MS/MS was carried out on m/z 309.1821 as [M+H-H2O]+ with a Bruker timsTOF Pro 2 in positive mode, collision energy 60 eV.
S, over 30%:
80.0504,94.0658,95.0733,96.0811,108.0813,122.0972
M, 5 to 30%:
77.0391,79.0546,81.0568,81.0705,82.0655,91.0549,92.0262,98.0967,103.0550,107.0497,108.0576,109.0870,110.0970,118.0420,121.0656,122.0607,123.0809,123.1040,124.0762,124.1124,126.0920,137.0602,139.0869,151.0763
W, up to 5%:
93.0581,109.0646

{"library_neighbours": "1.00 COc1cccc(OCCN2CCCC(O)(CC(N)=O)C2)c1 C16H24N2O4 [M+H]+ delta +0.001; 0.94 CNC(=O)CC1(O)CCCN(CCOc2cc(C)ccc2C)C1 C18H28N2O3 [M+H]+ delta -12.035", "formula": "C17H22N6O", "fragments": "122.0972 C8H12N+, 108.0813 C7H10N+, 96.0811 C6H10N+, 95.0733 C6H9N+, 94.0658 C6H8N+, 82.0655 C5H8N+, 80.0504 C5H6N+, 77.0391 C6H5+", "rdbe": "10", "smiles": "O=C(Nc1cnn(Cc2ccccn2)c1)N1CCCC12CCNC2"}
